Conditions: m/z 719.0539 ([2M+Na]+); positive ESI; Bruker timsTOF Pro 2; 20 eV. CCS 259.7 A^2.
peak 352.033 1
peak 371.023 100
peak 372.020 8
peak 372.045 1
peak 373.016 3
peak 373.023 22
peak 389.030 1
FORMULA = C16H13ClN2O3S
PRECURSOR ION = C32H26Cl2N4NaO6S2+
FRAGMENTS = 371.023 C16H13ClN2NaO3S+
